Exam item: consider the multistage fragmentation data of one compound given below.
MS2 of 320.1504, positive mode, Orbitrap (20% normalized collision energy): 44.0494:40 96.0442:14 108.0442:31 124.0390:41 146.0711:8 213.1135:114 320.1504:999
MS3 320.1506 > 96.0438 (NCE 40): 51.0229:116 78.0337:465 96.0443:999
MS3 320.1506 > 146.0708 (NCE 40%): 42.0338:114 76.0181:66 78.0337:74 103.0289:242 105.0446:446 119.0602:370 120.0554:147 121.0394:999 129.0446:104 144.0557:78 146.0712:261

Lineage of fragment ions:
C18H18N5O+ -(C13H12N4)-> C5H6NO+
C18H18N5O+ -(C10H10N2O)-> C8H8N3+
- How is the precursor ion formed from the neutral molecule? [M+H]+
- What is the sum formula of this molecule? C18H17N5O
- Propose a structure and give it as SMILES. N1(C(=O)c2ccccn2)CC2CN(c3ccc(C#N)cn3)CC2C1
